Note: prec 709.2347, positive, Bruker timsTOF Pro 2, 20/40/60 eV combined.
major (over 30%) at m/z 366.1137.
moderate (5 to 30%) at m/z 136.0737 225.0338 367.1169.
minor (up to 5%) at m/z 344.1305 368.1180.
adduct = [2M+Na]+
neutral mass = 343.1231
formula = C16H19F2NO5
smiles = c1(OC(C)C(=O)N(CC(=O)O)C2CCOCC2)ccc(F)c(F)c1
